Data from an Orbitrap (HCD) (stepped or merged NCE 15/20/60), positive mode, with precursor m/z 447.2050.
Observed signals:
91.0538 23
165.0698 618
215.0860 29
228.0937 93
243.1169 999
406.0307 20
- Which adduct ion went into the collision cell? [M+H]+
- Candidate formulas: C16H33Cl2FN6O3 (+0.5 ppm), C28H25F3N2 (+1.7 ppm), C26H22N8 (+2.2 ppm), C13H29F2N8O5P (+2.4 ppm); 85 CHNOPSFCl formulas within 5 ppm
- Which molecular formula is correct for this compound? C28H25F3N2
- What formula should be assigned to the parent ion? C28H26F3N2+
- Exercise: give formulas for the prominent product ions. 243.1169 C19H15+, 165.0698 C13H9+
- How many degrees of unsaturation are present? 16
- Candidate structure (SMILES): Cc1nc(CC2(C(F)(F)F)CC2)cn1C(c1ccccc1)(c1ccccc1)c1ccccc1
